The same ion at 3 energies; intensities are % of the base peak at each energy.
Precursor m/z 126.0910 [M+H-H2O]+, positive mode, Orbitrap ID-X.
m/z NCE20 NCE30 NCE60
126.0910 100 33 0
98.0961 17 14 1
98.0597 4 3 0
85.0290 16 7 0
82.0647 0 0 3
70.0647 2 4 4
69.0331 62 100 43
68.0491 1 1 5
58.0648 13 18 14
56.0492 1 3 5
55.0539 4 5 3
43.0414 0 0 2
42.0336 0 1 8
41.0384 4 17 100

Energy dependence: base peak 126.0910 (C7H12NO+) at low CE -> 41.0384 (C3H5+) at high CE.
{"fragments": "98.0961 C6H12N+, 69.0331 C4H5O+, 58.0648 C3H8N+, 41.0384 C3H5+", "formula": "C7H13NO2", "smiles": "CCC1NCCC1C(=O)O"}
